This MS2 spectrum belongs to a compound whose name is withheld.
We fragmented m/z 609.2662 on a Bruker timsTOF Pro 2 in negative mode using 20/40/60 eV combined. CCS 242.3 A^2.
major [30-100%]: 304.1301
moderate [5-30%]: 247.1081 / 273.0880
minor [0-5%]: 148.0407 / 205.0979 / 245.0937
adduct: [2M-H]-
formula: C15H19N3O4
smiles: CCCN(CC(=O)NC)C(=O)c1ccc2c(c1)NC(=O)CO2
